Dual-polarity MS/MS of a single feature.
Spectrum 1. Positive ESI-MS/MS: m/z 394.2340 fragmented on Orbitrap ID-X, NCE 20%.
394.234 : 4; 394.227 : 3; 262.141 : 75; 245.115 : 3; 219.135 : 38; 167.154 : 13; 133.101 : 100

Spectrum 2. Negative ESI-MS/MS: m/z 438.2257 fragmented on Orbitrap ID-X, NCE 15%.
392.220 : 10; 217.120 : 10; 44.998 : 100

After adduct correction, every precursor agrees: 393.2267 from 394.2340 as [M+H]+; 393.2275 from 438.2257 as [M+HCOO]-.
formula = C21H27N7O
fragments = from the [M+H]+ precursor, 262.141 C11H16N7O+; 219.135 C10H15N6+; 133.101 C10H13+
smiles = Cc1cc(C)cc(C(C)NC(=O)N2CCN(c3ncnc4c3cnn4C)CC2)c1
name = N-[1-(3,5-dimethylphenyl)ethyl]-4-{1-methyl-1H-pyrazolo[3,4-d]pyrimidin-4-yl}piperazine-1-carboxamide
